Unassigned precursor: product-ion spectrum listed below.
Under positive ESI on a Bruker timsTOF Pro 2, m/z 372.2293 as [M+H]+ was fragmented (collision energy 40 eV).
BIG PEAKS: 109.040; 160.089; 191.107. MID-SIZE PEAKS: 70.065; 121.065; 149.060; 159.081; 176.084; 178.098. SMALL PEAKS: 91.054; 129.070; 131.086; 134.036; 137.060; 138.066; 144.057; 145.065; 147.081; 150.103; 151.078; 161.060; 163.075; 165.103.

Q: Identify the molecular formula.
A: C21H29N3O3
Q: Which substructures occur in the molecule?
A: amide, methoxy, benzene ring, pyrrolidine, pyrazole
Q: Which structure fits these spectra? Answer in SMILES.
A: COc1ccc(C2CCCN2C(=O)c2cc(C)n(C(C)(C)C)n2)cc1OC
Q: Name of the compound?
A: 1-tert-butyl-3-[2-(3,4-dimethoxyphenyl)pyrrolidine-1-carbonyl]-5-methyl-1H-pyrazole
